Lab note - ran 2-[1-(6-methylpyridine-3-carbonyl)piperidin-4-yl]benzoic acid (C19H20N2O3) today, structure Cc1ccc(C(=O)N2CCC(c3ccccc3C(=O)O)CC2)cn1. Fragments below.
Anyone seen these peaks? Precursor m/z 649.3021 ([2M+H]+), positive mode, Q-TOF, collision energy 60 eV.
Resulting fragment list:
120.045 = 23 = C7H6NO+
122.061 = 15 = C7H8NO+
186.091 = 4 = C12H12NO+
204.101 = 7 = C12H14NO2+
325.156 = 100 = C19H21N2O3+
Ion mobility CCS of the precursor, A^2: 250.1
